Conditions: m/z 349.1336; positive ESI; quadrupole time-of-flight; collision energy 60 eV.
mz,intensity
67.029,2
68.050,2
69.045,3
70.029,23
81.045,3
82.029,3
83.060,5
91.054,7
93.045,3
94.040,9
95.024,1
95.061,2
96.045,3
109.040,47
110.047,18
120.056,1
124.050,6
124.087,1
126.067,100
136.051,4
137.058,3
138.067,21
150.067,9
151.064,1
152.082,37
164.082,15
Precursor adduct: [M+H]+. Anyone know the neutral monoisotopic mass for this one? 348.1256. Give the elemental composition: C16H20N4O3S. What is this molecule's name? 4-methoxy-2-[4-(3-methylbenzenesulfonyl)piperazin-1-yl]pyrimidine. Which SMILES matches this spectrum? n1c(OC)ccnc1N1CCN(S(=O)(=O)c2cccc(C)c2)CC1.
